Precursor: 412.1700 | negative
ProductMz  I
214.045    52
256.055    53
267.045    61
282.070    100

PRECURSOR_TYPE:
[M-H]-
How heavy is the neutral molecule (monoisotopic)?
413.1773
What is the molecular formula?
C22H27N3O3S
Give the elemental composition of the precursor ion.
C22H26N3O3S-
Proposed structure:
COCCOC1CCC(Nc2cc(=O)n(C)c3ccc(-c4cncs4)cc23)CC1
Annotated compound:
CD38 inhibitor 1
Instrument:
Orbitrap ID-X
Which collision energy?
NCE 60
